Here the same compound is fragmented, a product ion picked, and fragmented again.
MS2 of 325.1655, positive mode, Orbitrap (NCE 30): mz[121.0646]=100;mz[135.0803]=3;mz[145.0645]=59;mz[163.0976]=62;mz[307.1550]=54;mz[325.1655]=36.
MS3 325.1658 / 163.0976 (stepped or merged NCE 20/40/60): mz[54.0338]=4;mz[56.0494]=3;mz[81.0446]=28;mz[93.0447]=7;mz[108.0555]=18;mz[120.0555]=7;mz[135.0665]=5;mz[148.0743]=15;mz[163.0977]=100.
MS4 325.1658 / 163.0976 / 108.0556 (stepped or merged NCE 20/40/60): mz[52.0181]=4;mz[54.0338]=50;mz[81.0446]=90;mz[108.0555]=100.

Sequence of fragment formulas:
C18H21N4O2+, minus C10H10O2 gives C8H11N4+, minus C3H5N gives C5H6N3+
Adduct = [M+H]+
Formula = C18H20N4O2
Smiles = c12nc(CC)nn1cccc2NC(=O)CCc1ccc(OC)cc1
Name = N-{2-ETHYL-[1,2,4]TRIAZOLO[1,5-A]PYRIDIN-8-YL}-3-(4-METHOXYPHENYL)PROPANAMIDE
